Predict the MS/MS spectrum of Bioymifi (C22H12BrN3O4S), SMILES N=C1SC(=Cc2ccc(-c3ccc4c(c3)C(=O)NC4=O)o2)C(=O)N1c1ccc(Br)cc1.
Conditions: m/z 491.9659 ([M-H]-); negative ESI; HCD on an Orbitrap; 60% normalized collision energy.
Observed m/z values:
m/z = 57.975 int = 0.113
m/z = 78.918 int = 0.342
m/z = 194.956 int = 1.000
